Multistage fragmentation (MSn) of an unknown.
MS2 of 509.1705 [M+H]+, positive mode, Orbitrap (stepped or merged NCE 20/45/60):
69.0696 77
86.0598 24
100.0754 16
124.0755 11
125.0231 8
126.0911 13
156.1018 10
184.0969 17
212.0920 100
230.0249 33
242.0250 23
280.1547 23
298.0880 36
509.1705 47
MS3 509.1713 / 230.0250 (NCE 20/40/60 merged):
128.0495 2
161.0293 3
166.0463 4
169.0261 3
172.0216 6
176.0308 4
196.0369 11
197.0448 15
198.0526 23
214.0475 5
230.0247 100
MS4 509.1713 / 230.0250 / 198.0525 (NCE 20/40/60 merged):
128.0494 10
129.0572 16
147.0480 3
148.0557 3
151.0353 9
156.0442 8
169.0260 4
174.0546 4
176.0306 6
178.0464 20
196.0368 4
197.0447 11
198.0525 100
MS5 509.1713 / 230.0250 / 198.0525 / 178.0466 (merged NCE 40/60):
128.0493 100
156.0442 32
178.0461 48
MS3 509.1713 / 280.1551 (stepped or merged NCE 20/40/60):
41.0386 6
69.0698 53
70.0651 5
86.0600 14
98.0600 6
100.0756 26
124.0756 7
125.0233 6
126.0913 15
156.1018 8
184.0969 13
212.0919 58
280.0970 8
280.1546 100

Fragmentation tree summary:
C25H28F3N2O4S+, minus C10H6F3NS gives C15H22NO4+
Formula: C25H27F3N2O4S
Smiles: O=c1cc(CN2CCOCC2)occ1OCCCCCSc1ccnc2cc(C(F)(F)F)ccc12
